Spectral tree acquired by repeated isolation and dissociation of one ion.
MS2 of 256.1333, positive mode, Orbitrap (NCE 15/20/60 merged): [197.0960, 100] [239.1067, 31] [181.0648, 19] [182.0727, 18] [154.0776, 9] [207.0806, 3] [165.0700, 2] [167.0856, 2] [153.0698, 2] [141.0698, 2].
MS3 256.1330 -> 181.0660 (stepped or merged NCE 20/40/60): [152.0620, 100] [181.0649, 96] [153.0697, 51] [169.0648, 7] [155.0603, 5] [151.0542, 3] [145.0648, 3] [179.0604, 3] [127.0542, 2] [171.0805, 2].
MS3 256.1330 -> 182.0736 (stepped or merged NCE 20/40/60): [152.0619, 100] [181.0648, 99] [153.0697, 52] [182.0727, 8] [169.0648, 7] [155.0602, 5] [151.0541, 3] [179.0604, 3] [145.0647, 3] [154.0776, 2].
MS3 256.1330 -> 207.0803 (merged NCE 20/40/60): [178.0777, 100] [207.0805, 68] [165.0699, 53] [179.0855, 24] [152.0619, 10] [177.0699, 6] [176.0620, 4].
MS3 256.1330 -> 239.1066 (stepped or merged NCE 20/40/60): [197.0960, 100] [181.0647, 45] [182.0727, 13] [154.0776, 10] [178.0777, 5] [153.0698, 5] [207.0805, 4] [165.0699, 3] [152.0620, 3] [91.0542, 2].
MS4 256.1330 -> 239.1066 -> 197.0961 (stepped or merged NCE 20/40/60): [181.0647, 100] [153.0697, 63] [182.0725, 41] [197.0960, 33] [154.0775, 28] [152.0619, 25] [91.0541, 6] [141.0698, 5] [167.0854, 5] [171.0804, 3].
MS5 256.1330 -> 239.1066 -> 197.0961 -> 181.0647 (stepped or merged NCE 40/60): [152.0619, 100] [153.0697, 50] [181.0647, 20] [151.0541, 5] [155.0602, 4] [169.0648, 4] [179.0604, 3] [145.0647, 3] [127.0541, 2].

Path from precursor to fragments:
C16H18NO2+ -(CH7NO)-> C15H11O+
C16H18NO2+ -(H3N)-> C16H15O2+ -(C2H2O)-> C14H13O+ -(CH4)-> C13H9O+
Question: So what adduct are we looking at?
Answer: [M+H]+
Question: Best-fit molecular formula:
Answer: C16H17NO2
Question: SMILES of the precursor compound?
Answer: COC(=O)CC(N)c1ccc(-c2ccccc2)cc1
